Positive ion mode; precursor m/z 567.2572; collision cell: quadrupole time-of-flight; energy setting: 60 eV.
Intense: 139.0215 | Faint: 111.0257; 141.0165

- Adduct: [2M+H]+
- Monoisotopic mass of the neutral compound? 283.1242
- Which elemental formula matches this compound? C14H21NO3S
- Precursor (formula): C28H43N2O6S2+
- Structure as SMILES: CCOC(=O)C(C)(C)N(C)C(=O)c1cc(C)sc1C
